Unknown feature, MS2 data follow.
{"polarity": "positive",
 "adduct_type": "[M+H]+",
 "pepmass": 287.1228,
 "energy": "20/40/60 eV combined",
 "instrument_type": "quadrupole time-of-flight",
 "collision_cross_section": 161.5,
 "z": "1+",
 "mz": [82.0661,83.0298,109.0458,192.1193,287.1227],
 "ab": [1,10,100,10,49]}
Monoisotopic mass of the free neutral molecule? 286.1151. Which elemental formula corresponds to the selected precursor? C13H20FN2O2S+. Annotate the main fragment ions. 192.1193 C12H15FN+, 109.0458 C7H6F+. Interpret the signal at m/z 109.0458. C7H6F+. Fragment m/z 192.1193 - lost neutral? CH5NO2S. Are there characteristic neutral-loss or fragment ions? 109.0458 = fluorobenzyl. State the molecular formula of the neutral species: C13H19FN2O2S. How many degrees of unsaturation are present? 5. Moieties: tertiary amine; sulfonamide; benzene ring; piperidine; aryl fluoride. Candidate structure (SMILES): CS(=O)(=O)NC1CCN(Cc2ccc(F)cc2)CC1.
